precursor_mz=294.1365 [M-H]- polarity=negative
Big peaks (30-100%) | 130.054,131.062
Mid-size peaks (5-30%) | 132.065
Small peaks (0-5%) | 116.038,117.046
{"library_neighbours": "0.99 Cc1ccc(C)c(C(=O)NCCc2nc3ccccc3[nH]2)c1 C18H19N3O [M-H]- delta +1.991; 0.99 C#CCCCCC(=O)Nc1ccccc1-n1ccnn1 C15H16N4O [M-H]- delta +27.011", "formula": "C16H17N5O", "smiles": "O=C(CCCn1cccc1)Nc1ccccc1-n1ccnn1", "name": "4-(1H-pyrrol-1-yl)-N-[2-(1H-1,2,3-triazol-1-yl)phenyl]butanamide", "instrument": "Bruker timsTOF Pro 2", "collision_energy": "60 eV", "ccs": "172.0"}
